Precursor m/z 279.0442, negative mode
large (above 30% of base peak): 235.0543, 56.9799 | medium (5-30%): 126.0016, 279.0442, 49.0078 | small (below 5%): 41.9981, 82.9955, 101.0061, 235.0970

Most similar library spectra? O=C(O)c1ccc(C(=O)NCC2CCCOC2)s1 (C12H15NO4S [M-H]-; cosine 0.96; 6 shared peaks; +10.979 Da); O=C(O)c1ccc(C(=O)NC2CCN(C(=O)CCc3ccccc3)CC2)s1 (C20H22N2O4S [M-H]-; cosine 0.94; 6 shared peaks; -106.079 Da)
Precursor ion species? [M-H]-
Determine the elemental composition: C12H12N2O4S
Which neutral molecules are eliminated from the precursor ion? CO2 (carbon dioxide) to 235.0543
Informative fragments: 41.9981 = cyanate
Total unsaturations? 8
Predicted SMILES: Cc1noc(C)c1CNC(=O)c1ccc(C(=O)O)s1
Instrument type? Orbitrap ID-X
Energy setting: NCE 15/20/60 merged
